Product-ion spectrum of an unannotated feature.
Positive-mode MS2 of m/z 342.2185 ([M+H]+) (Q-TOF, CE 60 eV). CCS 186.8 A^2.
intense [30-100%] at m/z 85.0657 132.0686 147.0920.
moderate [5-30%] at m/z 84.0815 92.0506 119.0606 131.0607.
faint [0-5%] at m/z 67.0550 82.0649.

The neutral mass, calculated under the [M+H]+ assumption, is 342.2185 - 1.0073 = 341.2112 Da.
Of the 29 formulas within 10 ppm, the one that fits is C20H27N3O2 (+2.6 ppm, RDBE 9).
Product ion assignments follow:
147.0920 C9H11N2+, loss of C11H17NO2
132.0686 C8H8N2+, loss of C12H20NO2
119.0606 C7H7N2+, loss of C13H21NO2
85.0657 C5H9O+, loss of C15H19N3O
84.0815 C5H10N+, loss of C15H18N2O2; tetrahydropyridinium (piperidine type)
Bond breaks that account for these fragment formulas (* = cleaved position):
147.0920 *n1c(CC)nc2ccccc21
132.0686 *Cc1nc2ccccc2n1*
119.0606 *c1nc2ccccc2n1*
85.0657 *C1OCCC1C
Hit: 2-ethyl-1-[1-(3-methyloxolane-2-carbonyl)piperidin-4-yl]-1H-1,3-benzodiazole, C20H27N3O2, CC1CCOC1C(=O)N1CCC(n2c(CC)nc3ccccc32)CC1
